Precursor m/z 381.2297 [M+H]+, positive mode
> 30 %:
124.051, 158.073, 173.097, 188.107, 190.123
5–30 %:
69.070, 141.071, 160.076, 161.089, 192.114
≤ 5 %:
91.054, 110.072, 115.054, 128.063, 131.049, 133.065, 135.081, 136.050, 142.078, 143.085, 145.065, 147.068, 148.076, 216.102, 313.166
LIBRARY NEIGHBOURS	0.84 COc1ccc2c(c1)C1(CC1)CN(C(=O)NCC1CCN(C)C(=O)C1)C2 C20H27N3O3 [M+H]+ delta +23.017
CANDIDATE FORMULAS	C18H36O6S (-2.2 ppm), C22H28N4O2 (+3.1 ppm), C12H26F2N10O2 (+4.2 ppm), C20H38Cl2O2 (-6.5 ppm), C14H27F3N8O (-9.4 ppm); 41 CHNOPSFCl formulas within 10 ppm
FORMULA	C22H28N4O2
FRAGMENTS	190.123 C12H16NO+; 188.107 C12H14NO+; 173.097 C12H13O+; 158.073 C9H8N3+; 124.051 C5H6N3O+
SMILES	COc1ccc2c(c1)C1(CC1)CN(C(=O)Nc1cc(C)n(C(C)C3CC3)n1)C2
INSTRUMENT	Bruker timsTOF Pro 2
COLLISION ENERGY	40 eV
CCS	203.6
